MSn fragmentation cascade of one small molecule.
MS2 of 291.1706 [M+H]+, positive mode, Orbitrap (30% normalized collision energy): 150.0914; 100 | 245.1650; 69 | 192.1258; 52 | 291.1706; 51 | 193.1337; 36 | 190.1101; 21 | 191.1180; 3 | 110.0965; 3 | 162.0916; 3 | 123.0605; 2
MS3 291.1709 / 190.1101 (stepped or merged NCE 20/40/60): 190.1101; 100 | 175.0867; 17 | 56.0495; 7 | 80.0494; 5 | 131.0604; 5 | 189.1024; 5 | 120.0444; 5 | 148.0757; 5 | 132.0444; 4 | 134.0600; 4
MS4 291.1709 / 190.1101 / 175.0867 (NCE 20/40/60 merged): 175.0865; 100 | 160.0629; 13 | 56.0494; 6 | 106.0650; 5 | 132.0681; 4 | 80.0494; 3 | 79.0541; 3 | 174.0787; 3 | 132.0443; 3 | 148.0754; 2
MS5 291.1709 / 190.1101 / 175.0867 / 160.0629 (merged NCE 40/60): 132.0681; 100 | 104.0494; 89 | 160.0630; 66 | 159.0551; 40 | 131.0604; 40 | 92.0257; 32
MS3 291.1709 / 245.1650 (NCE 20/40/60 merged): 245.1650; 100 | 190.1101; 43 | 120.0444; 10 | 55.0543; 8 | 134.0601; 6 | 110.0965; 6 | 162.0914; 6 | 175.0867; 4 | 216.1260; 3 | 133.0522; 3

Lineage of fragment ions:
C16H23N2O3+, minus C5H9O2 gives C11H14N2O+, minus CH3 gives C10H11N2O+, minus CH3 gives C9H8N2O+
C16H23N2O3+, minus CH2O2 gives C15H21N2O+
1. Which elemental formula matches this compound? C16H22N2O3
2. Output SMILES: COc1ccccc1N1CCN(C(C(=O)O)C2CC2)CC1
